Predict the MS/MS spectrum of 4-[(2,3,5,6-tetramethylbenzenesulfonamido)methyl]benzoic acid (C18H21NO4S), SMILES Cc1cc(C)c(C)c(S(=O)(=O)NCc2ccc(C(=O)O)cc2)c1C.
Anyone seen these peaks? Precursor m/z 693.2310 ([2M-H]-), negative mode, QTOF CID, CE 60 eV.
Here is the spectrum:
Big peaks [above 30% of base peak] | 170.028, 212.076, 346.113
Mid-size peaks [5-30%] | 146.026, 197.065, 302.123
Small peaks [below 5%] | 102.035
CCS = 253.0
